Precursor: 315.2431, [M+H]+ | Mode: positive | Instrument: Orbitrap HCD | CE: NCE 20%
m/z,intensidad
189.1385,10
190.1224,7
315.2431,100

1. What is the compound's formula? C20H30N2O
2. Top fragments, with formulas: 189.1385 C12H17N2+
3. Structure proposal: CCCC(CCC)C(=O)Nc1c2c(nc3c1CCC3)CCCC2
4. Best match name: N-{1H,2H,3H,5H,6H,7H,8H-CYCLOPENTA[B]QUINOLIN-9-YL}-2-PROPYLPENTANAMIDE
